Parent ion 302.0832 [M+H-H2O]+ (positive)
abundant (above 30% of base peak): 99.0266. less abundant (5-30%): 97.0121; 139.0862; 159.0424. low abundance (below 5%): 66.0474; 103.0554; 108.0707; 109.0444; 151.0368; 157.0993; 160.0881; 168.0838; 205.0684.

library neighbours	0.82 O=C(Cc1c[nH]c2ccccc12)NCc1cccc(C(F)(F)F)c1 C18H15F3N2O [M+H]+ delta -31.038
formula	C14H16F3NO2S
fragments	159.0424 C8H6F3+, 99.0266 C5H7S+
groups	amide; alcohol; thioether; benzene ring; trifluoromethyl
smiles	O=C(Cc1ccc(C(F)(F)F)cc1)NCC1(O)CCSC1
instrument	Bruker timsTOF Pro 2
collision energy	40 eV
ccs	172.1
